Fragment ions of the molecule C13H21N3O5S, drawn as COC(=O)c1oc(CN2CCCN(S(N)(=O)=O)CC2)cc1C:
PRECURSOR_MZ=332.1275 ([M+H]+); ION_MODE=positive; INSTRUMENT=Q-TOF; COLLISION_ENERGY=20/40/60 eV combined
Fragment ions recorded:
82.0424 38
93.0340 88 C6H5O+
97.0656 77 C6H9O+
125.0602 256 C7H9O2+
153.0553 999 C8H9O3+
253.1558 734 C13H21N2O3+
332.1290 48 C13H22N3O5S+
